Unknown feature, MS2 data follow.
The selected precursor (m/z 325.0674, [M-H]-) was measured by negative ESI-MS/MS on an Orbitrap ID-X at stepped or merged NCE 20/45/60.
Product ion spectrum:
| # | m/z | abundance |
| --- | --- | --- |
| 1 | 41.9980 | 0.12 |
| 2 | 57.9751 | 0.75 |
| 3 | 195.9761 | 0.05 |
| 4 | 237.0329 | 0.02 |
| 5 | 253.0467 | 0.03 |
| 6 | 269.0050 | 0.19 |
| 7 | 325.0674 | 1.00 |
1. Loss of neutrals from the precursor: C4H8 (butene) to 269.0050
2. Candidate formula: C14H18N2O3S2
3. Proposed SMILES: CCCCSc1nc2sc(C(=O)OCC)c(C)c2c(=O)[nH]1
4. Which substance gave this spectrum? ethyl 2-(butylsulfanyl)-5-methyl-4-oxo-3,4-dihydrothieno[2,3-d]pyrimidine-6-carboxylate
